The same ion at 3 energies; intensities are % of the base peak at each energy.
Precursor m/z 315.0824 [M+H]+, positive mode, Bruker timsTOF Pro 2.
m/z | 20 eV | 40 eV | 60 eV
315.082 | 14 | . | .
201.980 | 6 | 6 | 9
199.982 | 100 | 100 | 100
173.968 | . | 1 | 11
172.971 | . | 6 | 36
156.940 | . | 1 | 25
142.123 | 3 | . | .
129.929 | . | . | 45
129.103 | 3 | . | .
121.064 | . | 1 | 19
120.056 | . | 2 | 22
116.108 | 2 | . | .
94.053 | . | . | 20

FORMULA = C12H19BrN4O
SMILES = COCCN(CCNc1ncncc1Br)C1CC1
